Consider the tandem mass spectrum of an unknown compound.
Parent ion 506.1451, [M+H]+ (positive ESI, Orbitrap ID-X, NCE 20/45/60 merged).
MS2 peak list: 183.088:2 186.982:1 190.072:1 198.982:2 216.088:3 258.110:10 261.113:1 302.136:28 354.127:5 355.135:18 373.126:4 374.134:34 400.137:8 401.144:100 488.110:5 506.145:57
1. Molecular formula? C26H21F2N5O2S
2. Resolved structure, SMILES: Cn1cc(-c2ccc3c(c2)ncn3-c2cc(NS(=O)(=O)C3CC3)cc(-c3ccc(F)cc3F)c2)cn1
